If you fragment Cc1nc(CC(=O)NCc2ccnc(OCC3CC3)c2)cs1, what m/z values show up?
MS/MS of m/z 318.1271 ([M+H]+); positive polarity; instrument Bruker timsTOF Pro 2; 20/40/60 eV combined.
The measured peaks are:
```
264.0794  100;
318.1262  41;
112.0220  29;
125.0718  26;
140.0167  10;
70.9961  9;
96.0466  7;
115.0549  7;
83.0606  7;
77.0398  6;
138.0778  4;
171.0541  3
```
